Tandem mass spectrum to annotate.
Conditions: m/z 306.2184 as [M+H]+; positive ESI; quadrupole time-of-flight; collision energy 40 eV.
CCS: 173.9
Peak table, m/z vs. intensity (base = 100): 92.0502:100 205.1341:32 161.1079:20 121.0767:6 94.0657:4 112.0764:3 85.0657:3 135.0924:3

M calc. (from [M+H]+): 306.2184 - 1.0073 = 305.2111 Da
At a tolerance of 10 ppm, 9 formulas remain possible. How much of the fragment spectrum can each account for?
C10H27N9S +0.4 ppm, 3%
C14H28FN3O3 -1.1 ppm, 2%
C17H27N3O2 +2.6 ppm, 79%
C10H24FN9O +7.7 ppm, 23%
C12H25F2N7 -9.3 ppm, 3%
Fragment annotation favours C17H27N3O2, with a +2.6 ppm error and RDBE of 6.
Fragment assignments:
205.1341 C12H17N2O+, loss of C5H11NO
161.1079 C10H13N2+, loss of C7H15NO2
135.0924 C8H11N2+, loss of C9H17NO2
121.0767 C7H9N2+, loss of C10H19NO2
112.0764 C6H10NO+, loss of C11H18N2O
94.0657 C6H8N+, loss of C11H20N2O2
92.0502 C6H6N+, loss of C11H22N2O2
85.0657 C5H9O+, loss of C12H19N3O
The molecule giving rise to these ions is CCN(CC)C(=O)CN(Cc1cccnc1)CC1CCCO1 (C17H27N3O2).
